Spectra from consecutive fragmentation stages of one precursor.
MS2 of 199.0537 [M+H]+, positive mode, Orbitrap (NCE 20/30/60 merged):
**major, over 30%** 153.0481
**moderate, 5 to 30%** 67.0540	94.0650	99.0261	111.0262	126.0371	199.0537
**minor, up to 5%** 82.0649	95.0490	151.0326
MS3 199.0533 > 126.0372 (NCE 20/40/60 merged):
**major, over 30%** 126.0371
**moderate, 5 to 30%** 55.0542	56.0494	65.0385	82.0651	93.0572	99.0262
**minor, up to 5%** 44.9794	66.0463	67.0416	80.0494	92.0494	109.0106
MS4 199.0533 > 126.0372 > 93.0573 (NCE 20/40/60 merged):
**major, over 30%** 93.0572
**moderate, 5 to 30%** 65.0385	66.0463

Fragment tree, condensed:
C8H11N2O2S+ -(C2H3NO2)-> C6H8NS+ -(HS)-> C6H7N+
Assigned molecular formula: C8H10N2O2S. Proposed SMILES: C1CCC(C(=O)O)c2nc(N)sc21.
